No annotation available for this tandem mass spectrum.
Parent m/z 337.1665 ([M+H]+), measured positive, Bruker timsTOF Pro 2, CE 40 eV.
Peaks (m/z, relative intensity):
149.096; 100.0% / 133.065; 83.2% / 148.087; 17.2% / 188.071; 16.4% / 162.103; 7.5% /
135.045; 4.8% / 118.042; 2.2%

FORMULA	C19H20N4O2
SMILES	COc1ccc(-c2cnc(CN3CCc4cnc(C)nc4C3)o2)cc1
